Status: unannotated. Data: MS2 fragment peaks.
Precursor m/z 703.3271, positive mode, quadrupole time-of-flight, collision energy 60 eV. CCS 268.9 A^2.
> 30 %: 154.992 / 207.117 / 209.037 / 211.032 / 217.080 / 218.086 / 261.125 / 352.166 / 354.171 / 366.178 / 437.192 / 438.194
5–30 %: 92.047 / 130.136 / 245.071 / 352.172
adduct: [2M+H]+
formula: C19H26ClNO3
name: [1-(2-chloro-4-cyclobutoxybenzoyl)-3-propylpyrrolidin-3-yl]methanol
smiles: CCCC1(CO)CCN(C(=O)c2ccc(OC3CCC3)cc2Cl)C1
